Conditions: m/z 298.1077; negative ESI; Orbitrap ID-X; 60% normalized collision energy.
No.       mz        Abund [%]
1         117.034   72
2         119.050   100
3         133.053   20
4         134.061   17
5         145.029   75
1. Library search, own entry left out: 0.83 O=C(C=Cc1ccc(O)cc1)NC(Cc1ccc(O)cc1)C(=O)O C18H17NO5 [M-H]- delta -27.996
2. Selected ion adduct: [M-H]-
3. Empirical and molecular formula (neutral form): C17H17NO4
4. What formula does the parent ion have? C17H16NO4-
5. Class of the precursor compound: Cinnamic acids and derivatives / Hydroxycinnamic acids and derivatives
6. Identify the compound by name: N-trans-p-Coumaroyloctopamine
7. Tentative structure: C(NC(=O)C=Cc1ccc(O)cc1)C(O)c1ccc(O)cc1
8. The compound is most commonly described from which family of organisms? Solanaceae
